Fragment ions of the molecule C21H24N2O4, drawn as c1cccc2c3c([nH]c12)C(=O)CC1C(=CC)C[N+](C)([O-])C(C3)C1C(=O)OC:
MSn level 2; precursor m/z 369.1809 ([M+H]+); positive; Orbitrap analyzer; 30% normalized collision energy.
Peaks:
Large [> 30 %]: [262.123, 248.107, 290.118, 322.144, 130.065, 294.149, 234.128, 180.102, 369.181]
Medium [5–30 %]: [220.112, 236.071, 138.091]
